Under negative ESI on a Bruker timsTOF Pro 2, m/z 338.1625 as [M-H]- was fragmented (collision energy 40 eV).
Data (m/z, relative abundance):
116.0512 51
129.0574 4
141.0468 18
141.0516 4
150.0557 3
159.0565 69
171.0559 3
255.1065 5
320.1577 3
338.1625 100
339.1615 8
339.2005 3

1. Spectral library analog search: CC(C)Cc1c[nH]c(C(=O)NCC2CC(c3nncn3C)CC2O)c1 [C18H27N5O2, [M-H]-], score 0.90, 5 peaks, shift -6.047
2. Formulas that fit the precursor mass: C10H23ClFN9O (-0.1 ppm), C18H21N5O2 (+0.7 ppm), C14H26FNO7 (+1.3 ppm), C15H25ClF3N3 (+2.6 ppm), C17H25NO6 (+4.7 ppm); 32 CHNOPSFCl formulas within 10 ppm
3. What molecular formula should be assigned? C18H21N5O2
4. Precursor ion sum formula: C18H20N5O2-
5. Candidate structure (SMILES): Cn1cnnc1C1CC(O)C(CNC(=O)c2cccc3[nH]ccc23)C1
